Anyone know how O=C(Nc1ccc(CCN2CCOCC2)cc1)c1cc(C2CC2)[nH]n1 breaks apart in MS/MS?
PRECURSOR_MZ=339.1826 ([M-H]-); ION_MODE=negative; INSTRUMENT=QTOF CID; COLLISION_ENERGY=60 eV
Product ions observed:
64.0077 ... 0.043 "C3N2-"
65.0150 ... 0.792 "C3HN2-"
66.0354 ... 0.218 "C4H4N-"
107.0625 ... 1.000 "C6H7N2-"
129.0589 ... 0.285 "C9H7N-"
205.1342 ... 0.058 "C12H17N2O-"
